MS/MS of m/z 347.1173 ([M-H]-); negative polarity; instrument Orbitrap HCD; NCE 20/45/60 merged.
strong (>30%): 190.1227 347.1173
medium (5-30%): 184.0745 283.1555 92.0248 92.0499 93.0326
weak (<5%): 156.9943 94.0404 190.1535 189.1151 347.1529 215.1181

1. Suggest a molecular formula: C16H20N4O3S
2. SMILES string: CCC(C)(C)C(=O)Nc1ccc(S(=O)(=O)Nc2ncccn2)cc1
